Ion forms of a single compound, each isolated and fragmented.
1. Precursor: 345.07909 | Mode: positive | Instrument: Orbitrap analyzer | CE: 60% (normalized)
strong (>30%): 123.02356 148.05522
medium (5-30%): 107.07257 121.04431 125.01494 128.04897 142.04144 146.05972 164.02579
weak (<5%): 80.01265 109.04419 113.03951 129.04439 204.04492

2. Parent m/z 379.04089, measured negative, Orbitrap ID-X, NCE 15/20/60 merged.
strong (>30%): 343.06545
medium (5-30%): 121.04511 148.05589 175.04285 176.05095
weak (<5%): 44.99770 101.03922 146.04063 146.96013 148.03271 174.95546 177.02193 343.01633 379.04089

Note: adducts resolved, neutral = 344.0718 from 345.07909 as [M+H]+, 344.0715 from 379.04089 as [M+Cl]-.
Formula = C18H14ClFN2O2
Fragments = from the [M+Cl]- precursor, 343.06545 C18H13ClFN2O2-; 148.05589 C9H7FN-; 146.04063 C9H5FN-
Smiles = Cc1c(Cl)cccc1NC(=O)Cc1cc(-c2ccc(F)cc2)on1
